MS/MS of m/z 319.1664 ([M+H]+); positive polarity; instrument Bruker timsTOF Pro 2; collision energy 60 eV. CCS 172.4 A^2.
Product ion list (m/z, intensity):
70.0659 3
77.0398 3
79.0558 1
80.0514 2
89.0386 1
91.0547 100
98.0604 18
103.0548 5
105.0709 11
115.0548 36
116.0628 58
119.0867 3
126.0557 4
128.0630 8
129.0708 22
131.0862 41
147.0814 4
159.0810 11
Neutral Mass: 318.1580
Precursor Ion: C17H23N2O4+
Formula: C17H22N2O4
Groups: carboxylic acid, amide, lactam, benzene ring
Smiles: Cc1cccc(CC(CNC(=O)C2CC(=O)N(C)C2)C(=O)O)c1
